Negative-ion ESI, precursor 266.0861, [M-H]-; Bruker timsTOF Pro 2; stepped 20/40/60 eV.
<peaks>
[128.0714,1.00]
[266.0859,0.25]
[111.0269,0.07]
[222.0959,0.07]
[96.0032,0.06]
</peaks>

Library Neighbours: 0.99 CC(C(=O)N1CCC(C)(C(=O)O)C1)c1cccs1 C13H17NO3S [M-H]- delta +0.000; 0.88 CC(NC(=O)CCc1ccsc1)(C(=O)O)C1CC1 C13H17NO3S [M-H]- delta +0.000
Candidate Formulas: C11H11F2N5O (+0.8 ppm), C13H17NO3S (+1.7 ppm), C10H16ClF2N3O (-6.1 ppm), C9H17NO8 (-7.6 ppm); 16 CHNOPSFCl formulas within 10 ppm
Formula: C13H17NO3S
Groups: carboxylic acid, amide, piperidine, thiophene
Smiles: C1CC(C(=O)O)CN(C(=O)C(C)c2cccs2)C1
Name: 1-[2-(thiophen-2-yl)propanoyl]piperidine-3-carboxylic acid
